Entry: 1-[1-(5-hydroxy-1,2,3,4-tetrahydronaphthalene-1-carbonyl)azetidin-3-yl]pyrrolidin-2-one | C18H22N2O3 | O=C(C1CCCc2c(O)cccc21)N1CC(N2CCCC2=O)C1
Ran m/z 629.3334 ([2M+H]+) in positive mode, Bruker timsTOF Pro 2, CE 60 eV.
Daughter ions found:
315.1720 27
147.0808 37
142.0871 100
141.1026 19
124.0768 24
98.0614 6
96.0810 5
94.0659 2
86.0619 3
CCS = 247.5
